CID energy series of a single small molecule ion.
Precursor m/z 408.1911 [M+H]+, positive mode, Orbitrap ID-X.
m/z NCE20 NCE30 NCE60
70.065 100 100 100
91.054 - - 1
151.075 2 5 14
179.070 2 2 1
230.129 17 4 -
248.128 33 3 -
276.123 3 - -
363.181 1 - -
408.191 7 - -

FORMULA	C23H25N3O4
SMILES	COc1cc(CC(=O)N2CCCC2c2nc(-c3ccc(C)cc3)no2)cc(OC)c1
NAME	2-(3,5-DIMETHOXYPHENYL)-1-{2-[3-(4-METHYLPHENYL)-1,2,4-OXADIAZOL-5-YL]PYRROLIDIN-1-YL}ETHAN-1-ONE
